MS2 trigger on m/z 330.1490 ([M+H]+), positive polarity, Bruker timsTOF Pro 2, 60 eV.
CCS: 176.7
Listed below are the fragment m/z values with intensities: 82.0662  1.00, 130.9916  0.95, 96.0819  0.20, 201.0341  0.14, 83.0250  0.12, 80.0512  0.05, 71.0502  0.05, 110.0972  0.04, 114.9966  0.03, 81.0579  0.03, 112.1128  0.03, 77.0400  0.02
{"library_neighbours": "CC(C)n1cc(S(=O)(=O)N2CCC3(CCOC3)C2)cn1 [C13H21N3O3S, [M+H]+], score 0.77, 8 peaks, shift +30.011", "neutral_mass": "329.1409", "candidate_formulas": "C11H24FN3O5S (-1.1 ppm), C14H23N3O4S (+2.4 ppm), C12H25F2N3OS2 (+3.1 ppm), C9H24ClN7O2S (+5.0 ppm), C13H22F3NO5 (-10.0 ppm); 48 CHNOPSFCl formulas within 10 ppm", "formula": "C14H23N3O4S", "fragments": "201.0341 C7H9N2O3S+; 130.9916 C3H3N2O2S+; 114.9966 C3H3N2OS+; 110.0972 C7H12N+; 96.0819 C6H10N+; 82.0662 C5H8N+; 81.0579 C5H7N+; 71.0502 C4H7O+", "smiles": "CCC1(O)CCN(S(=O)(=O)c2cnn(C3CCOC3)c2)CC1", "name": "4-ethyl-1-{[1-(oxolan-3-yl)-1H-pyrazol-4-yl]sulfonyl}piperidin-4-ol"}
